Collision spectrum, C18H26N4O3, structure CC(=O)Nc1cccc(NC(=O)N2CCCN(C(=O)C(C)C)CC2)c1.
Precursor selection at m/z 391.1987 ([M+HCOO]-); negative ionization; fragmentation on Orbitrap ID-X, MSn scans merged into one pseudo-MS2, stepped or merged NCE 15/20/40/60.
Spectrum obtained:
peaks <- data.frame(mz = c(41.998, 44.998, 70.066, 86.061, 133.040, 169.135, 175.051, 345.193),
  intensity = c(4.4, 3.5, 18.3, 32.4, 23.0, 18.5, 59.2, 100.0))
